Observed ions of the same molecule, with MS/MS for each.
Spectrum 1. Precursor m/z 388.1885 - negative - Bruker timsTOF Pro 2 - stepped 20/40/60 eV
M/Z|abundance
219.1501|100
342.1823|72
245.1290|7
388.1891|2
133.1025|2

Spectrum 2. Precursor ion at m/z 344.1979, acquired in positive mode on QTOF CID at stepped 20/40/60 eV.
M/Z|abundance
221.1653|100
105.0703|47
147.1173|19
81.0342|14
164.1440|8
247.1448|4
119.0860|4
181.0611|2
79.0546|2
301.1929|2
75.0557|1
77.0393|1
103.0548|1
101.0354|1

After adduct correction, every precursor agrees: 343.1903 from 388.1885 as [M+HCOO]-; 343.1906 from 344.1979 as [M+H]+.
{"formula": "C19H25N3O3", "fragments": "from the [M+HCOO]- precursor, 342.1823 C19H24N3O3-, 245.1290 C14H17N2O2-, 219.1501 C13H19N2O-", "name": "2-({[(furan-2-yl)methyl]carbamoyl}amino)-N-[2-methyl-2-(3-methylphenyl)propyl]acetamide", "smiles": "Cc1cccc(C(C)(C)CNC(=O)CNC(=O)NCc2ccco2)c1"}
